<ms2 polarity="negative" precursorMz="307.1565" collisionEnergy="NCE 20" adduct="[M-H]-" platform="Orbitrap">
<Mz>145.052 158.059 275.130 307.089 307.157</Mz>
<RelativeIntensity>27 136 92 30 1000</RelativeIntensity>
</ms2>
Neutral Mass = 308.1637
Formula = C18H20N4O
Smiles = CCC(CNc1ncnc2cnccc12)(OC)c1ccccc1
